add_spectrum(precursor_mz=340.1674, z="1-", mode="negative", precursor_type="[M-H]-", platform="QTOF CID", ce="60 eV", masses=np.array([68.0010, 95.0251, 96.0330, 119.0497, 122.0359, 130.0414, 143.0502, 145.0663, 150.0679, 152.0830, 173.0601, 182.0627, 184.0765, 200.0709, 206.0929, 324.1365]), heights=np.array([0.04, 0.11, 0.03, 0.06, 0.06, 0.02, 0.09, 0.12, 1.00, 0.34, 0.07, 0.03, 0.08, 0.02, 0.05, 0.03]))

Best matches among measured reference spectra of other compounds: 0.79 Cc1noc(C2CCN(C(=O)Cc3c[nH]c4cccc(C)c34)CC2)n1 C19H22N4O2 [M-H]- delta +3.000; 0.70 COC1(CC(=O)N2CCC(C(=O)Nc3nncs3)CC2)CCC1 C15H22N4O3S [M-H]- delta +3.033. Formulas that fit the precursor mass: C19H23N3O3 (+2.2 ppm), C9H21F6N7 (-4.7 ppm), C13H24N7O2P (+5.2 ppm); 41 CHNOPSFCl formulas within 10 ppm. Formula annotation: C19H23N3O3. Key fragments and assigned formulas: 152.0830 C7H10N3O-; 150.0679 C7H8N3O-; 145.0663 C10H9O-; 143.0502 C10H7O-; 95.0251 C4H3N2O-. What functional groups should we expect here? amide; phenol; benzene ring; piperidine. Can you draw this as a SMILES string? c1(C2CCN(C(=O)C3CCCc4c(O)cccc43)CC2)nc(C)no1. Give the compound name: 5-[4-(3-methyl-1,2,4-oxadiazol-5-yl)piperidine-1-carbonyl]-5,6,7,8-tetrahydronaphthalen-1-ol.
